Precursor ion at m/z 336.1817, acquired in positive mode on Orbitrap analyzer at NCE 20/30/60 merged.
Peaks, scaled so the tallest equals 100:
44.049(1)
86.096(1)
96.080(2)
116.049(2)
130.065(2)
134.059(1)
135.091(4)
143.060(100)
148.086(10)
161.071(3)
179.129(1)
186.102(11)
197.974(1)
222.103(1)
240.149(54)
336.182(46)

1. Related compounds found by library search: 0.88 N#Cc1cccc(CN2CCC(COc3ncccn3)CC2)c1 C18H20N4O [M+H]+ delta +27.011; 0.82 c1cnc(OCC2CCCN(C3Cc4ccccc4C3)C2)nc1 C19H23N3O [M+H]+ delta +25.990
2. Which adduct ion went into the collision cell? [M+H]+
3. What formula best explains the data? C19H21N5O
4. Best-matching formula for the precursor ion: C19H22N5O+
5. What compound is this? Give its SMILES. c1cnc(OCC2CCCN(Cc3ccc4nccnc4c3)C2)cn1
